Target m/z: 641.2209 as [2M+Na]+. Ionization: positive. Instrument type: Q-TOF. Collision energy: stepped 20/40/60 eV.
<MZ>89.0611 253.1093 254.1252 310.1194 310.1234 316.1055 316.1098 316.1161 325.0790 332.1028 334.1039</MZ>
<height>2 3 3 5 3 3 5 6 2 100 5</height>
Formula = C14H19N3O3S
Smiles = CC(C)NC(=O)Cn1c(CS(C)(=O)=O)nc2ccccc21
Name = 2-[2-(methanesulfonylmethyl)-1H-1,3-benzodiazol-1-yl]-N-(propan-2-yl)acetamide
